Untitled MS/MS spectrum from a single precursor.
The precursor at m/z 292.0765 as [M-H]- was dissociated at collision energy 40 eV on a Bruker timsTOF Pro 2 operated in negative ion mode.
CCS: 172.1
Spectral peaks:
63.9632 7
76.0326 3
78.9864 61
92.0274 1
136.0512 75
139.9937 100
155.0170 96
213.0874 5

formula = C13H15N3O3S
smiles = Cc1n[nH]c(C)c1NC(=O)c1ccc(S(C)(=O)=O)cc1
